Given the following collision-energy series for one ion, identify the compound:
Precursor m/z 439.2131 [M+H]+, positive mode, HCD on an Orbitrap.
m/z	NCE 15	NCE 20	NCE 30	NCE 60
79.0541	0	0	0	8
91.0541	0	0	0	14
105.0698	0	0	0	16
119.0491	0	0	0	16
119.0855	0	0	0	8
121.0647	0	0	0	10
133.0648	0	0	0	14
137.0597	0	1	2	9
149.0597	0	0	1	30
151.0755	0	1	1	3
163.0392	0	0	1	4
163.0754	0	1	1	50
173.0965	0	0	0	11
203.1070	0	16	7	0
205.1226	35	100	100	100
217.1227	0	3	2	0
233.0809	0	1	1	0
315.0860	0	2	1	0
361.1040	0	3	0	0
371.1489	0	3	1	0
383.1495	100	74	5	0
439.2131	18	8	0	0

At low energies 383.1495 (C22H23O6+) dominates the spectrum; 205.1226 (C13H17O2+) does so at high energies.
Assign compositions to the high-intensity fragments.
383.1495 C22H23O6+, 205.1226 C13H17O2+, 203.1070 C13H15O2+, 173.0965 C12H13O+, 163.0754 C10H11O2+, 149.0597 C9H9O2+, 133.0648 C9H9O+, 121.0647 C8H9O+
Suggest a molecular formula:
C26H30O6
Which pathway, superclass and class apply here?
Shikimates and Phenylpropanoids / Isoflavonoids
Common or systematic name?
Tomentosanol A
Please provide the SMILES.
c1c(O)c(C(C)(C)C=C)cc(C2COc3cc(O)c(CC=C(C)C)c(O)c3C2=O)c1OC
